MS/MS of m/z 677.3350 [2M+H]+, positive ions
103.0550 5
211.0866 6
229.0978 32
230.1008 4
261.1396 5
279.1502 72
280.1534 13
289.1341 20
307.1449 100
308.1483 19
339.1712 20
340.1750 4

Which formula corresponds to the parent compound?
C20H22N2O3
Equivalents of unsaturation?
11
What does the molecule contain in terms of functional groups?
amide, lactam, methoxy, benzene ring
What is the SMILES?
COC(C)(C(=O)Nc1ccc2c(c1)CCCC(=O)N2)c1ccccc1
Instrument:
Bruker timsTOF Pro 2
Which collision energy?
60 eV
Collision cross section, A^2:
266.4
